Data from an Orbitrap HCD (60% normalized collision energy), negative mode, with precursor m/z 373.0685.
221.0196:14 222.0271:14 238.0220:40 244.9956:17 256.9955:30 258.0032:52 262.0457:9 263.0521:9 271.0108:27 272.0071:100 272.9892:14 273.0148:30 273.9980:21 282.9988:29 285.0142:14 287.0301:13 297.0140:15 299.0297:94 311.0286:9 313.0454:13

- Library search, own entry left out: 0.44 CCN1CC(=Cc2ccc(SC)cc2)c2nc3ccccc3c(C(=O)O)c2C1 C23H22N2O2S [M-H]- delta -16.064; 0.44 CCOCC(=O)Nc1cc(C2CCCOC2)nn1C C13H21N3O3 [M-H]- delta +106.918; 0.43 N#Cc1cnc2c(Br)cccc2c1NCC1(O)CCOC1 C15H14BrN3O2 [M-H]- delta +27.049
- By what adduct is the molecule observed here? [M-H]-
- Which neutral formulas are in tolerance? C15H14ClF3N4O2 (+0.1 ppm), C11H20Cl2N4O6 (-0.6 ppm), C8H14ClF3N10S (-1.7 ppm), C11H7F5N10 (-4.7 ppm); 84 CHNOPSFCl formulas within 5 ppm
- Determine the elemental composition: C15H14ClF3N4O2
- SMILES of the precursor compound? Cc1[nH]c2c(N3CCOC(CO)C3)c(C#N)c(C(F)(F)F)nc2c1Cl
